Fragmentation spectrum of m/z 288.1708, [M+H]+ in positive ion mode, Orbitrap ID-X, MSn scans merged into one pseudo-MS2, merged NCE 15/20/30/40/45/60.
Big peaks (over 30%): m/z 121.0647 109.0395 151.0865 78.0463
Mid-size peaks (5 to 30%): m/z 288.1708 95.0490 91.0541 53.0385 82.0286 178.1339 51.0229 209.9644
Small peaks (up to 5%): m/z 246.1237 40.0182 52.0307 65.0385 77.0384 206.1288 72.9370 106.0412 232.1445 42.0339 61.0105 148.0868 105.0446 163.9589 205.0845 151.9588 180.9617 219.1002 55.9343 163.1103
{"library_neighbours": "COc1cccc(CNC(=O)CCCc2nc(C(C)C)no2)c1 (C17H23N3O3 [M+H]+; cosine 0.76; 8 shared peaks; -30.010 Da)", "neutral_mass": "287.1634", "formula": "C16H21N3O2", "rdbe": "8", "smiles": "COc1ccc(CNC(=O)c2cnn(C(C)C)c2C)cc1"}
